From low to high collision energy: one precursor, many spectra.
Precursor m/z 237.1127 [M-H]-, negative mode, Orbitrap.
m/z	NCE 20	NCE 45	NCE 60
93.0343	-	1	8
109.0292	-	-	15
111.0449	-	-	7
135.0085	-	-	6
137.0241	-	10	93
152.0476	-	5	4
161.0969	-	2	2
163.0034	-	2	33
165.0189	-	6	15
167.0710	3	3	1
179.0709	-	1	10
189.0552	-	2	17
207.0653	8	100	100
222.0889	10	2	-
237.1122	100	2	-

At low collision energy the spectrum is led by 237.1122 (C13H17O4-); at high energy, 207.0653 (C11H11O4-) takes over.
FRAGMENTS: 207.0653 C11H11O4-; 189.0552 C11H9O3-; 179.0709 C10H11O3-; 165.0189 C8H5O4-; 137.0241 C7H5O3-; 109.0292 C6H5O2-
FORMULA: C13H18O4
CLASS: Carbonyl compounds
NP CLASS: Polyketides; Phloroglucinols; Acyl phloroglucinols
SMILES: CCc1c(O)cc(OC)c(C(=O)CCC)c1O
NAME: Deoxyphomalone
